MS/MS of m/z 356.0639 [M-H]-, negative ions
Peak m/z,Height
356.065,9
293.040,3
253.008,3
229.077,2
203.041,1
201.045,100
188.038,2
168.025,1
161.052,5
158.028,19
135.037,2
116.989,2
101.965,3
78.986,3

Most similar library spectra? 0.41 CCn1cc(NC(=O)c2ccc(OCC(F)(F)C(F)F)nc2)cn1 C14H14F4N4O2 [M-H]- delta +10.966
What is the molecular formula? C13H13F2N5O3S
Any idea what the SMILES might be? Fc1cc(F)ccc1NC(=O)CS(=O)(=O)Cc1nnnn1C1CC1
Which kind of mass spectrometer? Bruker timsTOF Pro 2
Which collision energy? stepped 20/40/60 eV
CCS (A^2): 170.2
